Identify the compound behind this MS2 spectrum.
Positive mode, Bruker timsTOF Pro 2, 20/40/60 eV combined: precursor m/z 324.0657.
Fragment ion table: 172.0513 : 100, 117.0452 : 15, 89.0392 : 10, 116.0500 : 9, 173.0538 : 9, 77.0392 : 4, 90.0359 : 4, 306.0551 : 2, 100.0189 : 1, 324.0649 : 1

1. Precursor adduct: [M+H]+
2. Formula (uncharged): C16H10ClN5O
3. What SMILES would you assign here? c1(C#N)ccc(NC(=O)c2cnn(-c3ccccc3)n2)cc1Cl
